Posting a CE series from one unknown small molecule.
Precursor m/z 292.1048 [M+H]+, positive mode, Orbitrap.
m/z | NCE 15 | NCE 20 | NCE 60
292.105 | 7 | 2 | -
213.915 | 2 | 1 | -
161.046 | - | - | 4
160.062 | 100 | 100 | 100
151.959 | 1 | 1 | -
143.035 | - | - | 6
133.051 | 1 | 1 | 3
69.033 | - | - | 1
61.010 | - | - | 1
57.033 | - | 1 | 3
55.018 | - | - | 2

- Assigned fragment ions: 160.062 C7H6N5+
- Molecular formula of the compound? C12H13N5O4
- Annotation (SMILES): N#Cc1cn(C2OC(CO)C(O)C2O)c2ncnc(N)c12
- Substance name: Toyocamycin
